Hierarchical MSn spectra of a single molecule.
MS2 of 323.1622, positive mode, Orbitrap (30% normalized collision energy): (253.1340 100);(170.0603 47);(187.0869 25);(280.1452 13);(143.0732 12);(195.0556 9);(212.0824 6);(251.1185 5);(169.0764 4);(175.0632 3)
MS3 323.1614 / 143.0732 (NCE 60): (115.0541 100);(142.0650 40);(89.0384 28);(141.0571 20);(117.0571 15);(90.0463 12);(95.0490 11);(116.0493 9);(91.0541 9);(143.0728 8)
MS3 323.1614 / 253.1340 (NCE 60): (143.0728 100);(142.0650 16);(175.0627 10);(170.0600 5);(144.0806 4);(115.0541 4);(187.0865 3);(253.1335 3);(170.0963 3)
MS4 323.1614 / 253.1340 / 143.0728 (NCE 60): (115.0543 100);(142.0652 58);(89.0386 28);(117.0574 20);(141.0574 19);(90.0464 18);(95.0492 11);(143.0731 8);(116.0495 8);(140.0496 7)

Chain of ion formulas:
C17H19N6O+, minus C7H10N5O gives C10H9N+
C17H19N6O+, minus CH2N4 gives C16H17N2O+, minus C6H8NO gives C10H9N+
What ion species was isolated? [M+H]+
Composition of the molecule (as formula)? C17H18N6O
Putative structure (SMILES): Cc1ccnc2ccc(C(=O)NC3(c4nn[nH]n4)CCCC3)cc12
